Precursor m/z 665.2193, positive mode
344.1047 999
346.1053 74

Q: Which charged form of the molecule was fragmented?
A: [2M+Na]+
Q: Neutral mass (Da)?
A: 321.1147
Q: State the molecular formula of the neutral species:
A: C15H19N3O3S
Q: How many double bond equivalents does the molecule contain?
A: 8
Q: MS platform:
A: Bruker timsTOF Pro 2
Q: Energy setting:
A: 20 eV
Q: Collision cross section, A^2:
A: 268.6
